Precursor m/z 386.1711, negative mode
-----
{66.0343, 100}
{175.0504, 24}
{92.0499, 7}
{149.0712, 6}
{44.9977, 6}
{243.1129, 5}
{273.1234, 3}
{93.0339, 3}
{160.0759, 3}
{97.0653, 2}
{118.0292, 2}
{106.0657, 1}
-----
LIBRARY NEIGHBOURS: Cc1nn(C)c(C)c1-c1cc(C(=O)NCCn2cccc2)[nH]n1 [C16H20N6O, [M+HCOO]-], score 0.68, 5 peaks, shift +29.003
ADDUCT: [M+HCOO]-
FORMULA: C19H23N3O3
PRECURSOR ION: C20H24N3O5-
GROUPS: amide, benzene ring
SMILES: CNC(=O)c1cccc(NC(=O)CC2(n3cccc3)CCOCC2)c1
INSTRUMENT: Orbitrap ID-X
COLLISION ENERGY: 60% (normalized)
